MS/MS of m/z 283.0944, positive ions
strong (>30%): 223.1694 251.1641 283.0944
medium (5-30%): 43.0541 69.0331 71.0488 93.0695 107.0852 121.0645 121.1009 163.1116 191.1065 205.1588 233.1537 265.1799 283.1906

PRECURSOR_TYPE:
[M+Na]+
Give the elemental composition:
C15H16O4
Assigned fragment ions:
121.0645 C8H9O+, 107.0852 C8H11+, 93.0695 C7H9+, 69.0331 C4H5O+
What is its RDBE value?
8
What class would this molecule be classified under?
Kavalactones
Which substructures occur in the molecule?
methoxy; benzene ring
Compound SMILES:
COc1ccc(CCc2cc(OC)cc(=O)o2)cc1
Can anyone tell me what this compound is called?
7,8-Dihydroyangonin
Which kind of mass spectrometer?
Orbitrap ID-X
Collision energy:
merged NCE 20/30/60
